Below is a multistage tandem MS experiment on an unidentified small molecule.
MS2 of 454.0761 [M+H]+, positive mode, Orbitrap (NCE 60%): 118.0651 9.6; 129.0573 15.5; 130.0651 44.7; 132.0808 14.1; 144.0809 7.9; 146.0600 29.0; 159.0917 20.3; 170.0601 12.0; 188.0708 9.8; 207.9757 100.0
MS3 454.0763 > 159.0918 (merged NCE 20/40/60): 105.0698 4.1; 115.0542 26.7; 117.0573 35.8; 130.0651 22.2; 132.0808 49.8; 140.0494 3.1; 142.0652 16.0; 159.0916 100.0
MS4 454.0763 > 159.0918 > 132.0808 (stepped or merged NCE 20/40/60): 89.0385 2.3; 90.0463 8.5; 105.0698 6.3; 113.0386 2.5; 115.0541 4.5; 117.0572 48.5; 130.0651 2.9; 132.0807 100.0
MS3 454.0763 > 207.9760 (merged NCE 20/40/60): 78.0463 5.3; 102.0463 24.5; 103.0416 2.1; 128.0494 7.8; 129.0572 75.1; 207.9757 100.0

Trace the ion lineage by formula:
C22H21BrN3O3+ -(C12H10BrNO3)-> C10H11N2+ -(CHN)-> C9H10N+
C22H21BrN3O3+ -(C13H14N2O3)-> C9H7BrN+
Q: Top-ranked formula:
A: C22H20BrN3O3
Q: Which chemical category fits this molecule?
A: Organic acids and derivatives > Carboxylic acids and derivatives
Q: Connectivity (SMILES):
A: c12ccccc1c(CC(NC(=O)CCn1ccc3ccc(Br)cc31)C(=O)O)c[nH]2
